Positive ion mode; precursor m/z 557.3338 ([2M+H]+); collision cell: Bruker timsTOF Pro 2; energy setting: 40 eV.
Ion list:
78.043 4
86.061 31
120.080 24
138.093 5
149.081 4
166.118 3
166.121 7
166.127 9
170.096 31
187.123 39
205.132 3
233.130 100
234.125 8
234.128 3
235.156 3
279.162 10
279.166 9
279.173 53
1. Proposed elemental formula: C15H22N2O3
2. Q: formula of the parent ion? C30H45N4O6+
3. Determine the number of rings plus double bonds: 6
4. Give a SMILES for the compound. CCOCc1ccccc1CNC(=O)C1CC(O)CN1
